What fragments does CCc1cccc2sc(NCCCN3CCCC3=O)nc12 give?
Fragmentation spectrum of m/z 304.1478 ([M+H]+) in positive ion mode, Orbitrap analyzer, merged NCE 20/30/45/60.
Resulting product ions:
{"m_z": [304.1475,98.0597,126.0910,98.0963,286.1375,70.0648,84.0807,69.0332],
 "int": [100,93,88,31,25,18,5,5],
 "label": ["C16H22N3OS+","C5H8NO+","C7H12NO+","C6H12N+","C16H20N3S+","C4H8N+","C5H10N+","C4H5O+"]}
